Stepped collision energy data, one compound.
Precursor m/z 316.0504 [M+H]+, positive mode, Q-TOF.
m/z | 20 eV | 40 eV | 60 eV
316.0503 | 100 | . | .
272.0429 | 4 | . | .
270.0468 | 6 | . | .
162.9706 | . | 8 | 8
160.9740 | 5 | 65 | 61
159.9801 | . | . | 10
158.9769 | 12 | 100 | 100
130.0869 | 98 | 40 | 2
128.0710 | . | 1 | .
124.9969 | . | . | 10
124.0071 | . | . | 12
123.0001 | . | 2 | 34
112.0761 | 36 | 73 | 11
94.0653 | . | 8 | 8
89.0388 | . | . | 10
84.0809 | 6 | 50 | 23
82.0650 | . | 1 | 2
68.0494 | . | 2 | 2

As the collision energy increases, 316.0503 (C14H16Cl2NO3+) gives way to 158.9769 (C7H5Cl2+) as the dominant ion.
Question: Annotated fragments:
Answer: 158.9769 C7H5Cl2+; 130.0869 C6H12NO2+; 123.0001 C7H4Cl+; 112.0761 C6H10NO+; 89.0388 C7H5+; 84.0809 C5H10N+
Question: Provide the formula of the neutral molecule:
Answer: C14H15Cl2NO3
Question: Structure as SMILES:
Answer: c1(CC(=O)N2CCC(C(=O)O)CC2)ccc(Cl)c(Cl)c1
